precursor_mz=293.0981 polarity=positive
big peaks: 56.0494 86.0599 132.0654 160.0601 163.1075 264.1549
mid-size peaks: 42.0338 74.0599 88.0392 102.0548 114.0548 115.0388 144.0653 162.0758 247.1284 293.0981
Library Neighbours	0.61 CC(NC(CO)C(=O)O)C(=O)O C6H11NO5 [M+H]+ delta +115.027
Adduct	[M+H]+
Formula	C10H16N2O8
Class	Organic acids and derivatives > Carboxylic acids and derivatives > Tetracarboxylic acids and derivatives
Groups	carboxylic acid; tertiary amine
Smiles	O=C(O)CN(CCN(CC(=O)O)CC(=O)O)CC(=O)O
Name	EDTA
Reported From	Perilla frutescens, Microcystis aeruginosa
Instrument	Orbitrap ID-X, MSn scans merged into one pseudo-MS2
Collision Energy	stepped or merged NCE 15/20/40/60
